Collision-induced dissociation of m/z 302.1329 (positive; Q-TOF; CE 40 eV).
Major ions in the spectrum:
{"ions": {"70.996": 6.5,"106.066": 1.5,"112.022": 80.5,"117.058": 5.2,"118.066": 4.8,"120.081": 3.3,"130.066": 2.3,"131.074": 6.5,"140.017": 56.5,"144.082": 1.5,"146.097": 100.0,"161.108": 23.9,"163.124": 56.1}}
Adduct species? [M+H]+. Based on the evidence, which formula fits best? C16H19N3OS. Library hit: 2-(2-methyl-1,3-thiazol-4-yl)-1-[4-(pyridin-2-yl)piperidin-1-yl]ethan-1-one. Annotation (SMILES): Cc1nc(CC(=O)N2CCC(c3ccccn3)CC2)cs1.
